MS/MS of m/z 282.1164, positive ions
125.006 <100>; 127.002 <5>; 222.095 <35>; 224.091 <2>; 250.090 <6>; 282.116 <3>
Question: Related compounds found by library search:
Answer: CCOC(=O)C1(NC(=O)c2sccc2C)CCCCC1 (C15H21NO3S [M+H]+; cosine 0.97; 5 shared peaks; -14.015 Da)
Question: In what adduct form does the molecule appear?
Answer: [M+H]+
Question: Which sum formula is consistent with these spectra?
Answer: C14H19NO3S
Question: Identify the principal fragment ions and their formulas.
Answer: 250.090 C13H16NO2S+; 222.095 C12H16NOS+; 125.006 C6H5OS+
Question: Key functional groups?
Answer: ester; amide; methoxy; thiophene
Question: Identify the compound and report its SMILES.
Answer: COC(=O)C1(NC(=O)c2sccc2C)CCCCC1
Question: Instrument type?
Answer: Bruker timsTOF Pro 2
Question: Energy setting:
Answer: 20 eV
Question: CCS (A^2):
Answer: 159.6
